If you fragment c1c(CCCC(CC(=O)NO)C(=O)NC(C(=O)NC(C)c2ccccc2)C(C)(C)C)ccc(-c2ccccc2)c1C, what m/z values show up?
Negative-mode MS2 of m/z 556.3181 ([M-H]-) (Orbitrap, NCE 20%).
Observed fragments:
**abundant** 556.316
**less abundant** 523.295
